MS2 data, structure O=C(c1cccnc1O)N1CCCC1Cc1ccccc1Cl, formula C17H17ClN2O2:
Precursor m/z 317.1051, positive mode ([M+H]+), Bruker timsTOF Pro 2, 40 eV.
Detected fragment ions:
94.029 13 C5H4NO+
121.040 4 C6H5N2O+
122.024 100 C6H4NO2+
125.016 19 C7H6Cl+
144.093 5 C11H12+
151.031 3 C9H8Cl+
179.063 4 C11H12Cl+
196.089 12 C11H15ClN+
